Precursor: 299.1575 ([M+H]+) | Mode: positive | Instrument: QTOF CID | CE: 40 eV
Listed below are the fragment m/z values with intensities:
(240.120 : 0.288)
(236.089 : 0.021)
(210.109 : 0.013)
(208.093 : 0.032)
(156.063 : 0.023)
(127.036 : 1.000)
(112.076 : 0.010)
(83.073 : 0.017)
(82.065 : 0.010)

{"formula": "C15H20F2N2O2", "smiles": "CNC(=O)C1(COC)CCCN1Cc1cc(F)ccc1F", "name": "1-[(2,5-difluorophenyl)methyl]-2-(methoxymethyl)-N-methylpyrrolidine-2-carboxamide"}
